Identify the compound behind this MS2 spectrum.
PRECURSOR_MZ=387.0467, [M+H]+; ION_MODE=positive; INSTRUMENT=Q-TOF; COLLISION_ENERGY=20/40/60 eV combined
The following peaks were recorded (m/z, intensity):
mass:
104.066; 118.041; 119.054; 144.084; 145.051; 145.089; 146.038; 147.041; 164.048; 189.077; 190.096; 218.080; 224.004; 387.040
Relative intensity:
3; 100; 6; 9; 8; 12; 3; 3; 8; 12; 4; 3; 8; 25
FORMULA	C17H15BrN4O2
RDBE	12
NAME	2-(4-bromophenyl)-4-{3H-imidazo[4,5-b]pyridine-5-carbonyl}morpholine
SMILES	O=C(c1ccc2[nH]cnc2n1)N1CCOC(c2ccc(Br)cc2)C1
